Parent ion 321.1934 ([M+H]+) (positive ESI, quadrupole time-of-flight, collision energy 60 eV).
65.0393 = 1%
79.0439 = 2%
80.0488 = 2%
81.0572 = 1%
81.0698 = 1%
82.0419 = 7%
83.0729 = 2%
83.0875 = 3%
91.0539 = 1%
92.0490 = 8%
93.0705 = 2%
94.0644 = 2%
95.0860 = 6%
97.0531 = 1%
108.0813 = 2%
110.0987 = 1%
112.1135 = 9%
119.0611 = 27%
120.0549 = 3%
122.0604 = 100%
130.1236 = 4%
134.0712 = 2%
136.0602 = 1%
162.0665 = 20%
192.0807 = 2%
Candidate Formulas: C13H25FN4O4 (+0.4 ppm), C16H24N4O3 (+4.0 ppm), C16H24F4N2 (-4.5 ppm), C13H28N4O3S (-6.5 ppm), C11H25ClN8O (+6.7 ppm); 20 CHNOPSFCl formulas within 10 ppm
Formula: C16H24N4O3
Smiles: CC1CN(C(=O)NCc2ncc3c(n2)CCOC3)CC1(C)CO
